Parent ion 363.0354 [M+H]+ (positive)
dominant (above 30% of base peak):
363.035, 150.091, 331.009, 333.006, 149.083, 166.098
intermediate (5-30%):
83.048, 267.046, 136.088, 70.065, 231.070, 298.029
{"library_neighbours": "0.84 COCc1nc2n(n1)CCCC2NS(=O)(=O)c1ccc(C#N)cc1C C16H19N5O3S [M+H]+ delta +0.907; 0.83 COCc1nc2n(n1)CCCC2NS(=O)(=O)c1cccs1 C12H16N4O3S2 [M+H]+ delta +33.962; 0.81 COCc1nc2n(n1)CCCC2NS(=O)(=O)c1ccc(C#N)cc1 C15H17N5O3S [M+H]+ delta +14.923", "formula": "C12H15ClN4O3S2", "smiles": "c1(S(=O)(=O)NC2CCCn3nc(COC)nc32)ccc(Cl)s1", "name": "5-chloro-N-[2-(methoxymethyl)-5H,6H,7H,8H-[1,2,4]triazolo[1,5-a]pyridin-8-yl]thiophene-2-sulfonamide", "instrument": "Bruker timsTOF Pro 2", "collision_energy": "stepped 20/40/60 eV", "ccs": "177.7"}
